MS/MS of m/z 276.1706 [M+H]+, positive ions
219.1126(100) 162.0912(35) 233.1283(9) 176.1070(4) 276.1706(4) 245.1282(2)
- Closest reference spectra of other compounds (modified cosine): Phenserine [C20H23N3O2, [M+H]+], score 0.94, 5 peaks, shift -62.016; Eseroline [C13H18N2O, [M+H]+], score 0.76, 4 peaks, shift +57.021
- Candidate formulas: C15H21N3O2 (-0.2 ppm), C12H22FN3O3 (-4.3 ppm), C10H21F4N3O (+4.5 ppm); 5 CHNOPSFCl formulas within 5 ppm
- Suggest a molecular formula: C15H21N3O2
- What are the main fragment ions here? 233.1283 C13H17N2O2+; 219.1126 C12H15N2O2+; 162.0912 C10H12NO+
- Loss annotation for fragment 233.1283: C2H5N
- Likely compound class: Pyrroloindoles
- Assign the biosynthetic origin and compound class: Alkaloids; Tryptophan alkaloids; Pyrroloindole alkaloids
- Functional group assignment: tertiary amine, aniline nitrogen, carbamate, benzene ring, pyrrolidine
- Proper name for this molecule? physostigmine
- SMILES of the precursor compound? c12ccc(OC(=O)NC)cc1C1(C)CCN(C)C1N2C
- Natural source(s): Physostigma venenosum, Streptomyces griseofuscus, Streptomyces albospinus
- Instrument: Orbitrap ID-X
- Which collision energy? NCE 15%
